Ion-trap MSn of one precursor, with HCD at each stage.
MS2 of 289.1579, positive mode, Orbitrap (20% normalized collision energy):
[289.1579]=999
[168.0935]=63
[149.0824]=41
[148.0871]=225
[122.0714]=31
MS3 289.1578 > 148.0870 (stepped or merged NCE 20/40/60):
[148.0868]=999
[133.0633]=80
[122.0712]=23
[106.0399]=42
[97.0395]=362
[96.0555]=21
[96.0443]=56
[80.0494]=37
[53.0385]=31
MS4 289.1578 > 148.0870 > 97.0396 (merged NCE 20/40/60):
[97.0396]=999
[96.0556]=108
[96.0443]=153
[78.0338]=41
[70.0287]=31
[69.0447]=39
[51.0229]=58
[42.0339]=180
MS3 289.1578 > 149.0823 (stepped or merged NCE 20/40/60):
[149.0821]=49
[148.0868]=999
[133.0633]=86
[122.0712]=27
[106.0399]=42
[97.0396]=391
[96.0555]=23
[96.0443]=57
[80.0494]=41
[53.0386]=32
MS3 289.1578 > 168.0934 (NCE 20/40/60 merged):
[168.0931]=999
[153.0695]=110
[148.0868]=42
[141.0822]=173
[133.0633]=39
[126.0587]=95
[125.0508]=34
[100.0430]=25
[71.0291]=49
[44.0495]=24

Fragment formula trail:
C14H18FN6+ -(C6H8FN3)-> C8H10N3+
C14H18FN6+ -(C7H9FN2)-> C7H9N4+
C14H18FN6+ -(C6H7N3)-> C8H11FN3+
1. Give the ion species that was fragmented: [M+H]+
2. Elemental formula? C14H17FN6
3. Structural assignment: CCc1ncnc(N2CCN(c3ncccn3)CC2)c1F
